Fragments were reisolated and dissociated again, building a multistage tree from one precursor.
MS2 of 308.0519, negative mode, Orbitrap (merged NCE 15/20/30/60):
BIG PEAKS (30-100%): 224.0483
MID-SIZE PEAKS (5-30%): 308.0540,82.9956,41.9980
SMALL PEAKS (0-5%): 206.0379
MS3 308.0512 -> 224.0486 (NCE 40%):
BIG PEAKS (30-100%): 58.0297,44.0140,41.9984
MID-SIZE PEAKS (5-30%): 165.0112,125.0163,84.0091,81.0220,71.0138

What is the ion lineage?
C15H15ClNO2S- -(C4H4S)-> C11H11ClNO2-
{"adduct": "[M-H]-", "formula": "C15H16ClNO2S", "smiles": "O=C(CCc1cccc(Cl)c1)NCC(O)c1cccs1"}
